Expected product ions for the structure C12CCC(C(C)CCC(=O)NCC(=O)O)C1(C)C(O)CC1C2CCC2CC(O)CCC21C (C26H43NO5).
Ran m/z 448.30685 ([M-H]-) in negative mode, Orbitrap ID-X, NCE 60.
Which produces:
DOMINANT (>30%) at m/z 74.02416.
INTERMEDIATE (5-30%) at m/z 402.29995.
MINOR (<5%) at m/z 404.31569, 72.04488, 448.30514.
